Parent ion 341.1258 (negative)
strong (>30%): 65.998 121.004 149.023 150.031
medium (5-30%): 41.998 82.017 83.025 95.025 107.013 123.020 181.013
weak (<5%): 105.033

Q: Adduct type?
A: [M-H]-
Q: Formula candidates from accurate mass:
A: C16H26Cl2F2O (+0.6 ppm), C17H18N4O4 (+0.8 ppm), C10H24ClN6O3P (-1.5 ppm), C18H19FN4S (+4.8 ppm); 31 CHNOPSFCl formulas within 5 ppm
Q: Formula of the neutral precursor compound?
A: C17H18N4O4
Q: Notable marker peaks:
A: 41.998 = cyanate
Q: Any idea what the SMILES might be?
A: CCOc1ccc(CNC(=O)Cn2cnc3onc(C)c3c2=O)cc1
Q: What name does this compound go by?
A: N-[(4-ETHOXYPHENYL)METHYL]-2-{3-METHYL-4-OXO-4H,5H-[1,2]OXAZOLO[5,4-D]PYRIMIDIN-5-YL}ACETAMIDE
Q: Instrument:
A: Orbitrap ID-X
Q: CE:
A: NCE 60
